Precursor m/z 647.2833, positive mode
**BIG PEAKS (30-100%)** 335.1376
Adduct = [2M+Na]+
Formula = C18H20N2O3
Instrument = Bruker timsTOF Pro 2
Collision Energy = 20 eV
Ccs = 268.4
